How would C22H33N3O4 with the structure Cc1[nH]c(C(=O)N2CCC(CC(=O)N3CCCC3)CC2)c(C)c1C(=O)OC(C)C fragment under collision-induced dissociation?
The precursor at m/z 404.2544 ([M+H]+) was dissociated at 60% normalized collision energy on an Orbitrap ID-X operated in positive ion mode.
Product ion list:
strong (>30%): 126.0911 72.0805
medium (5-30%): 180.1384 82.0649 197.1650 98.0598 166.0500
weak (<5%): 83.0489
